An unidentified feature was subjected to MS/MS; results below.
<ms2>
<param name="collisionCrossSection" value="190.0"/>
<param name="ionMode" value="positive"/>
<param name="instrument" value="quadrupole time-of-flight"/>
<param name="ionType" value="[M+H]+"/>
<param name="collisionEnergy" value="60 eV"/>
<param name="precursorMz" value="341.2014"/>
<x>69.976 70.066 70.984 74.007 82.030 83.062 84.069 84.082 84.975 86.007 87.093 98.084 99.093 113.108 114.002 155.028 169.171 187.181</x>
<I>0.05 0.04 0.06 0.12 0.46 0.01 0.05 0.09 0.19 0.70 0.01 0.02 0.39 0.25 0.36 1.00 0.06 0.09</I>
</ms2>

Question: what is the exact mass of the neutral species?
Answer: 340.1933
Question: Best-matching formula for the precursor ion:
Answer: C16H29N4O2S+
Question: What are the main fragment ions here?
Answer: 187.181 C10H23N2O+, 155.028 C6H7N2OS+, 113.108 C6H13N2+, 99.093 C5H11N2+, 82.030 C4H4NO+
Question: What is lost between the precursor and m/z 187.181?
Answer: C6H6N2OS
Question: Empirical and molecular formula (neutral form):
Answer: C16H28N4O2S
Question: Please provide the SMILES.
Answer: CNc1snc(C)c1C(=O)N1CCN(CC(O)C(C)(C)C)CC1
